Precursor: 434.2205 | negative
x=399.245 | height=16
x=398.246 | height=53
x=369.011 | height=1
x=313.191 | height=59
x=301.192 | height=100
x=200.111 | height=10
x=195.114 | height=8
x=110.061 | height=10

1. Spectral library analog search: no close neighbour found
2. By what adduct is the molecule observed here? [M+Cl]-
3. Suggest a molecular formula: C23H33N3O3
4. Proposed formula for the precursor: C23H33ClN3O3-
5. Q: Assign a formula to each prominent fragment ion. 398.246 C23H32N3O3-, 313.191 C19H25N2O2-, 301.192 C18H25N2O2-
6. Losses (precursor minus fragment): ClH (hydrogen chloride) to 398.246
7. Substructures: amide, alcohol, tertiary amine, benzene ring, piperidine
8. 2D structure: c1(CN2CCC(CO)C(NC(=O)C3CCCN(C(=O)C4CC4)C3)C2)ccccc1
9. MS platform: Bruker timsTOF Pro 2
10. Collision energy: 40 eV
11. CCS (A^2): 213.7
